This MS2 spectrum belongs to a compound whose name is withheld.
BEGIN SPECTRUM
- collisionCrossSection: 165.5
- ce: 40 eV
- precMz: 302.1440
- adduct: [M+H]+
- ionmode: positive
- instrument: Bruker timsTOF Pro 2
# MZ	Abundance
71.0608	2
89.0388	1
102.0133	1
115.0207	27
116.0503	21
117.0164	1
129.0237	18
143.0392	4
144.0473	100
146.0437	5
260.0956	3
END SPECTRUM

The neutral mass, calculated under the [M+H]+ assumption, is 302.1440 - 1.0073 = 301.1367 Da.
We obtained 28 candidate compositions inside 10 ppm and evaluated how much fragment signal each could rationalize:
C12H20FN5OS -1.8 ppm, 94%
C9H18F3N5O3 +1.8 ppm, 85%
C15H19N5S +2.0 ppm, 94%
C12H23N5S2 -9.2 ppm, 83%
Tied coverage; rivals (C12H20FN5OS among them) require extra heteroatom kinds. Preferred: C15H19N5S, +2.0 ppm, RDBE 9.
What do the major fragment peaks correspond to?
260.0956 C12H14N5S+, loss of propene (C3H6)
144.0473 C4H8N4S+, loss of C11H12N
143.0392 C4H7N4S+, loss of C11H13N
116.0503 C8H6N+, loss of C7H14N4S
Substructure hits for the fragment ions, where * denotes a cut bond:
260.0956 *n1c(SCc2ccccc2C#N)nnc1N(C)C
144.0473 *Sc1nnc(N(C)C)n1*
143.0392 *Sc1nnc(N(C)C)n1*
116.0503 *Cc1ccccc1C#N
Final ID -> CC(C)n1c(SCc2ccccc2C#N)nnc1N(C)C | C15H19N5S
